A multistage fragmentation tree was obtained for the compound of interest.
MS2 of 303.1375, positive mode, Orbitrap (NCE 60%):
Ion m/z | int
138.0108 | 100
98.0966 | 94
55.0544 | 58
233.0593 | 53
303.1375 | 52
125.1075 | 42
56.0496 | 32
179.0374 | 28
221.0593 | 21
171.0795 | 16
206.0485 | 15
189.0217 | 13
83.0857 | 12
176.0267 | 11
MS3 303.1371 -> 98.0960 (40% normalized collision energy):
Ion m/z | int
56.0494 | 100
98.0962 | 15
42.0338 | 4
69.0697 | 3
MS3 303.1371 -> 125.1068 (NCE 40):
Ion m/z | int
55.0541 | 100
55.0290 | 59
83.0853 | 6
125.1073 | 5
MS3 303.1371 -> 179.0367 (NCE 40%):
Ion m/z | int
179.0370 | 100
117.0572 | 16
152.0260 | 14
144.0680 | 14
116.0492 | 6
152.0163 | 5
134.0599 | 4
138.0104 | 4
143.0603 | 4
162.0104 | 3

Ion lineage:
C16H20ClN4+ -(C10H8ClN3)-> C6H12N+
Ion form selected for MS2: [M+H]+. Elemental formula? C16H19ClN4. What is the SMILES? Cc1nnc(-c2cccc(Cl)c2)nc1N1CCC(C)CC1.
